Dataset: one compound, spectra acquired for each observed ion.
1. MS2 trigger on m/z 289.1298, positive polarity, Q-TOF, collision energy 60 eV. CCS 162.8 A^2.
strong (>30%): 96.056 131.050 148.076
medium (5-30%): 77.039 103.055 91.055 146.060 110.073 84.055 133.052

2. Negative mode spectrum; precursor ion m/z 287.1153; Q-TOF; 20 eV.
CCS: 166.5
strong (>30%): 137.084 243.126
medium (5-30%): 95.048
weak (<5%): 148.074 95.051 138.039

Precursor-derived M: 288.1225 from 289.1298 as [M+H]+, 288.1226 from 287.1153 as [M-H]-.
FORMULA: C14H16N4O3
FRAGMENTS: from the [M+H]+ precursor, 148.076 C9H10NO+, 131.050 C9H7O+, 103.055 C8H7+, 96.056 C4H6N3+, 77.039 C6H5+
SMILES: Cc1n[nH]c(CN2CCOc3ccccc3C2C(=O)O)n1
